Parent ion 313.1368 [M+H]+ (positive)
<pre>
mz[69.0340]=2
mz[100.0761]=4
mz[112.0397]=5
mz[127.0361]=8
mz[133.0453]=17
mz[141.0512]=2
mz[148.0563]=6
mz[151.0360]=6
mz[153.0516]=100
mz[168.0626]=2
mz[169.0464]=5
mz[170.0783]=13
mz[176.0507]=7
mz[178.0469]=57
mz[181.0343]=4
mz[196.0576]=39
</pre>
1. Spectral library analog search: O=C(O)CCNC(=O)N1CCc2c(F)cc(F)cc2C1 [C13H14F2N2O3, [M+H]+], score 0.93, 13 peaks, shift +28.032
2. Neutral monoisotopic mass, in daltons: 312.1285
3. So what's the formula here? C15H18F2N2O3
4. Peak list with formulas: 196.0576 C10H8F2NO+; 178.0469 C10H6F2N+; 153.0516 C9H7F2+
5. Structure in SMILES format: COC(=O)CCCNC(=O)N1CCc2c(F)ccc(F)c2C1
6. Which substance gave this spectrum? methyl 4-[(5,8-difluoro-1,2,3,4-tetrahydroisoquinoline-2-carbonyl)amino]butanoate
7. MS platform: Bruker timsTOF Pro 2
8. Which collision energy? 40 eV
9. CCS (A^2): 171.7
